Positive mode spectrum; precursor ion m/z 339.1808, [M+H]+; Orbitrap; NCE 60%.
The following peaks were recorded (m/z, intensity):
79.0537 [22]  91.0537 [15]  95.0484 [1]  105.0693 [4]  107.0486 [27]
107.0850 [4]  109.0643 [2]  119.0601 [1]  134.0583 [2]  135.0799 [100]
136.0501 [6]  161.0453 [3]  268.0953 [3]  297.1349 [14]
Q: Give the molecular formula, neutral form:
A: C19H22N4O2
Q: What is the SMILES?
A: c12cnccc1nc(NCc1cccc(OCC)c1)c(=O)n2C(C)C
Q: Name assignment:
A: 2-{[(3-ETHOXYPHENYL)METHYL]AMINO}-4-(PROPAN-2-YL)-3H,4H-PYRIDO[3,4-B]PYRAZIN-3-ONE
